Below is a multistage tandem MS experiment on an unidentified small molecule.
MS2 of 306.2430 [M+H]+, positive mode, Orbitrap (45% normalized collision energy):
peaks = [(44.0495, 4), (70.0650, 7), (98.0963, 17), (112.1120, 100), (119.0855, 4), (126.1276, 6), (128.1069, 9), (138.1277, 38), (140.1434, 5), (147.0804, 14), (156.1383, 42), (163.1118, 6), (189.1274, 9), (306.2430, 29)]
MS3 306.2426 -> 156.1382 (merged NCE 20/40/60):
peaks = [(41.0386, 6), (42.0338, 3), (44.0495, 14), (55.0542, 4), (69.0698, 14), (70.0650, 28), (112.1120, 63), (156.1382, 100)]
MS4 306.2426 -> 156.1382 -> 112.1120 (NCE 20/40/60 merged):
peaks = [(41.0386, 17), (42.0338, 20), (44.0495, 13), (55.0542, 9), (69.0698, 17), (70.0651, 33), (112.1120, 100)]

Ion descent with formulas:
C19H32NO2+ -(C10H14O)-> C9H18NO+ -(C2H4O)-> C7H14N+
Q: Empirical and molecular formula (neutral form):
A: C19H31NO2
Q: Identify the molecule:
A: 1-(2-isopropyl-5-methylphenoxy)-3-(4-methyl-1-piperidinyl)-2-propanol
Q: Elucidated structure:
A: Cc1ccc(C(C)C)c(OCC(O)CN2CCC(C)CC2)c1
